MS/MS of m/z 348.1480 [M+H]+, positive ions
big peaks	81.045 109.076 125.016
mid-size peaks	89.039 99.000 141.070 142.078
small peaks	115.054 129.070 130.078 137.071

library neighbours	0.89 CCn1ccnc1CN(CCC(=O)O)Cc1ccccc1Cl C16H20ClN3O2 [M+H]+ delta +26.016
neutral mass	347.1401
candidate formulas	C18H22ClN3O2 (+1.9 ppm), C16H21ClF3N3 (+9.0 ppm), C8H26ClN9S2 (-9.8 ppm); 66 CHNOPSFCl formulas within 10 ppm
formula	C18H22ClN3O2
fragments	125.016 C7H6Cl+, 109.076 C6H9N2+, 81.045 C4H5N2+
diagnostic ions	125.016 = chlorobenzyl
groups	amide, benzene ring, pyrazole, aryl chloride
smiles	CCn1cc(CC(=O)NC2(Cc3ccc(Cl)cc3)CCOC2)cn1
name	N-{3-[(4-chlorophenyl)methyl]oxolan-3-yl}-2-(1-ethyl-1H-pyrazol-4-yl)acetamide
instrument	Bruker timsTOF Pro 2
collision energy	60 eV
ccs	178.3
